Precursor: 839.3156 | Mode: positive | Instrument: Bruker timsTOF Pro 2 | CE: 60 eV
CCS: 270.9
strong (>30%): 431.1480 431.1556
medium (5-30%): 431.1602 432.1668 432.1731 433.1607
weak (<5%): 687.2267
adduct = [2M+Na]+
neutral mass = 408.1620
formula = C22H24N4O2S
rdbe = 13
